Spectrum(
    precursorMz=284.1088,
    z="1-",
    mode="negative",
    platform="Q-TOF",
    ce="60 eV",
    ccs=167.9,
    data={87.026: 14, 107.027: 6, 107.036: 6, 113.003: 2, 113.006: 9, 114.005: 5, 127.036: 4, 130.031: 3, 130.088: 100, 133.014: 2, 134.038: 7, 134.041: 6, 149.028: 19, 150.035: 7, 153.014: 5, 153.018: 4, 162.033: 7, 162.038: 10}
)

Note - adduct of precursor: [M-H]-
Formula: C14H17F2NO3
Top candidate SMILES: CCC(C)C(NC(=O)Cc1ccc(F)cc1F)C(=O)O
